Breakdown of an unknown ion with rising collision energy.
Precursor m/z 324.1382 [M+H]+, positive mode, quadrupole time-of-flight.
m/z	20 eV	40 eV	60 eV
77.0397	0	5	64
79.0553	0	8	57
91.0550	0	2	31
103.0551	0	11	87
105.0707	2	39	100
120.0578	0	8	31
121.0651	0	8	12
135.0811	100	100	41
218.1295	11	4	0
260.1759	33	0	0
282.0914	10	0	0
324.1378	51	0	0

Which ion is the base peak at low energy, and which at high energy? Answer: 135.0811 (C9H11O+) and 105.0707 (C8H9+), respectively.
- What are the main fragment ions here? 135.0811 C9H11O+; 121.0651 C8H9O+; 105.0707 C8H9+; 103.0551 C8H7+; 91.0550 C7H7+; 79.0553 C6H7+; 77.0397 C6H5+
- Elemental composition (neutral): C15H21N3O3S
- Inferred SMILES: c1(OC)ccc(CCS(=O)(=O)c2nnc(C)n2CCC)cc1
